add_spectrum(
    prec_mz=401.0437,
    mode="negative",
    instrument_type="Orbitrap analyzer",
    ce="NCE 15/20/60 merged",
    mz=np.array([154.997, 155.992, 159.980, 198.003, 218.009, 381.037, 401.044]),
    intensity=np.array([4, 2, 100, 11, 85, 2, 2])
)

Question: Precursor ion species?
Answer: [M-H]-
Question: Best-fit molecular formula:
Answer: C16H16F2N2O4S2
Question: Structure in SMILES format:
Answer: NC(=O)COc1c(F)cc(SCCNS(=O)(=O)c2ccccc2)cc1F
Question: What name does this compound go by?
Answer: PEPA
